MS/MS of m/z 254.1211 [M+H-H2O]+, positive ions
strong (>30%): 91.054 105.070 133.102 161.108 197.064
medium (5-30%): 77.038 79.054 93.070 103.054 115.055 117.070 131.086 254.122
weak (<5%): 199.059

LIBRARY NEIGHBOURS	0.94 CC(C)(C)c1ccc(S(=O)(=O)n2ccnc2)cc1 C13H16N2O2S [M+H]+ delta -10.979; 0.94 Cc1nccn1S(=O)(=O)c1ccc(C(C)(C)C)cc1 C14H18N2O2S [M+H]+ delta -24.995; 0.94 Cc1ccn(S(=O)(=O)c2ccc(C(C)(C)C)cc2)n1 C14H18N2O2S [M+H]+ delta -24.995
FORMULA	C13H21NO3S
DIAGNOSTIC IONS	77.038 = phenyl
SMILES	CC(O)CNS(=O)(=O)c1ccc(C(C)(C)C)cc1
INSTRUMENT	Bruker timsTOF Pro 2
COLLISION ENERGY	20/40/60 eV combined
CCS	159.2
